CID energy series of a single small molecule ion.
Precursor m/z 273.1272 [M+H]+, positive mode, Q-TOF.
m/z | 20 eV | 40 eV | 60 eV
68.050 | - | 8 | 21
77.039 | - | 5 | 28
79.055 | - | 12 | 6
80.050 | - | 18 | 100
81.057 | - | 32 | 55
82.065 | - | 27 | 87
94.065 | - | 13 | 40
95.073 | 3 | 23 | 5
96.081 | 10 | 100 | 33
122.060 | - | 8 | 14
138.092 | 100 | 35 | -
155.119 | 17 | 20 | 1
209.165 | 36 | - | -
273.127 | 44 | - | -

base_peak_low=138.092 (C8H12NO+); base_peak_high=80.050 (C5H6N+)
1. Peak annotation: 155.119 C8H15N2O+, 138.092 C8H12NO+, 122.060 C7H8NO+, 96.081 C6H10N+, 95.073 C6H9N+, 94.065 C6H8N+, 82.065 C5H8N+, 81.057 C5H7N+
2. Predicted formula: C12H20N2O3S
3. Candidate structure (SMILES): O=S(=O)(NC(C)Cc1c(C)noc1C)C1CCC1
